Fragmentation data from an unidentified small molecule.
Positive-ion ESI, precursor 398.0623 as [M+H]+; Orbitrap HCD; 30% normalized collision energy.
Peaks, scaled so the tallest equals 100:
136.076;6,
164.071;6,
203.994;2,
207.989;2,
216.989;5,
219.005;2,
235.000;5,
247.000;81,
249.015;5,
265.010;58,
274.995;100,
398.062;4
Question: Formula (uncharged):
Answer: C19H15N3O3S2
Question: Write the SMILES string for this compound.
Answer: c1cccc(OC)c1NC(=O)Cn1cnc2scc(-c3cccs3)c2c1=O
